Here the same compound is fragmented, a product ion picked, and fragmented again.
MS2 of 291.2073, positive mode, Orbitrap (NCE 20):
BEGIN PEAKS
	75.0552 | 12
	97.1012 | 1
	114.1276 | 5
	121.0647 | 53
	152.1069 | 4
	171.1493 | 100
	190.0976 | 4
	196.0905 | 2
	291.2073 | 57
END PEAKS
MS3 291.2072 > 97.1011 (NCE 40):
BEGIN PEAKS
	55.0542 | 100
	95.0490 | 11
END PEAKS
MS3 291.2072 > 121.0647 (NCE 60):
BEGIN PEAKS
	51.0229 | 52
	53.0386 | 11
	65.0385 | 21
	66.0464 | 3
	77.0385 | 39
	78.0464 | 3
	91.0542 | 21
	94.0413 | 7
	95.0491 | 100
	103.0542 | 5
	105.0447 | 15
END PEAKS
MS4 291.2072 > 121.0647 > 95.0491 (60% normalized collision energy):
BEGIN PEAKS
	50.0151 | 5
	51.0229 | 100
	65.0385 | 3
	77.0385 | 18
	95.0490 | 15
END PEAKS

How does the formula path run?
C17H27N2O2+ -(C10H14N2O2)-> C7H13+
C17H27N2O2+ -(C9H18N2O)-> C8H9O+ -(C2H2)-> C6H7O+
ADDUCT	[M+H]+
FORMULA	C17H26N2O2
SMILES	CC(c1cccc(O)c1)N(C)C(=O)NC1CCCCCC1
